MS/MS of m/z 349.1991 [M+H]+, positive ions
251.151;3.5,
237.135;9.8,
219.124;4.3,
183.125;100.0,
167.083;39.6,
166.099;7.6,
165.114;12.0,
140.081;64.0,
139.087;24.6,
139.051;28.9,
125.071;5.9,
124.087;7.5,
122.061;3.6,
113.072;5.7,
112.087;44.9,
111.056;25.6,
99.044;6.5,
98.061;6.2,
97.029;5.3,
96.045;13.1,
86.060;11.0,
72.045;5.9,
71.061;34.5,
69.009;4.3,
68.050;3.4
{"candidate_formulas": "C13H25FN6O4 (-0.9 ppm), C16H24N6O3 (+2.4 ppm), C10H25N10O2P (+5.4 ppm); 37 CHNOPSFCl formulas within 10 ppm", "formula": "C16H24N6O3", "smiles": "CCc1n[nH]c(C2CN(C(=O)CCCc3nc(CC)no3)CCO2)n1", "name": "4-(3-ethyl-1,2,4-oxadiazol-5-yl)-1-[2-(3-ethyl-1H-1,2,4-triazol-5-yl)morpholin-4-yl]butan-1-one", "instrument": "Bruker timsTOF Pro 2", "collision_energy": "40 eV", "ccs": "173.8"}
